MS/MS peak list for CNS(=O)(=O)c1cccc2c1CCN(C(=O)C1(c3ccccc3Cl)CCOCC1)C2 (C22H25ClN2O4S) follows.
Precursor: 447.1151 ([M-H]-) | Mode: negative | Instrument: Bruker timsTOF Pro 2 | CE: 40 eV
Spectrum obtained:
103.0552 ... 0.04
157.0641 ... 0.03
159.0819 ... 0.34
195.0580 ... 0.10
202.0879 ... 1.00
208.0451 ... 0.05
447.1112 ... 0.02
Collision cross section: 203.4
